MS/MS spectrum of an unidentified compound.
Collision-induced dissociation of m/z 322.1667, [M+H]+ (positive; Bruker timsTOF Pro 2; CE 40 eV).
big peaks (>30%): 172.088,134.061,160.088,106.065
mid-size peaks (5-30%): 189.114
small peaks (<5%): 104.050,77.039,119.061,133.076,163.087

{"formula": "C18H19N5O", "smiles": "Cc1ccc(CC(=O)NCCc2nc(-c3ccccc3)n[nH]2)cn1"}
